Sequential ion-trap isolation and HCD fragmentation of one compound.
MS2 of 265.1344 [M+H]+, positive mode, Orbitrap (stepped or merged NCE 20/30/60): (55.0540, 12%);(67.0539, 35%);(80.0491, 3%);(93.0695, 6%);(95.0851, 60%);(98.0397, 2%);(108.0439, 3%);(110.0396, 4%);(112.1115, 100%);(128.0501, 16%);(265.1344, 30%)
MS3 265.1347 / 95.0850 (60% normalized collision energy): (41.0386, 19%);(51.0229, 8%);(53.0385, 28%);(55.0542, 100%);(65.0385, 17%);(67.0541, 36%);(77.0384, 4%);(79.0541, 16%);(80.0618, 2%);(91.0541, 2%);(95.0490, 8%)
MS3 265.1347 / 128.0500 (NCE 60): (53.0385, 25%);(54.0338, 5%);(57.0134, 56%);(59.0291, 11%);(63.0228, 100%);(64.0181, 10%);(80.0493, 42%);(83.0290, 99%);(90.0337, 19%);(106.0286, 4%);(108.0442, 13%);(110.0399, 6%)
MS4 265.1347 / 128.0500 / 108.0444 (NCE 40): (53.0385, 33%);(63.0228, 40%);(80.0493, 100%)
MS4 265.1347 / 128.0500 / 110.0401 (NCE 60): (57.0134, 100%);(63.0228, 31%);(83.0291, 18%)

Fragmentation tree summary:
C14H18FN2O2+, minus C7H7FN2O2 gives C7H11+
{"formula": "C14H17FN2O2", "name": "1-{[(4-fluoro-1,3-benzoxazol-2-yl)amino]methyl}cyclohexan-1-ol", "smiles": "OC1(CNc2nc3c(F)cccc3o2)CCCCC1"}
